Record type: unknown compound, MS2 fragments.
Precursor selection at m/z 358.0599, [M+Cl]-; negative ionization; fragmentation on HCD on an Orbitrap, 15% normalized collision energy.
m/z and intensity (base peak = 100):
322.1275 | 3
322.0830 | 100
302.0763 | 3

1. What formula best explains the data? C15H15F2N3OS
2. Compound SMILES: c1cc(-c2nc(C)cs2)ccc1NC(=O)N1CCC(F)(F)C1
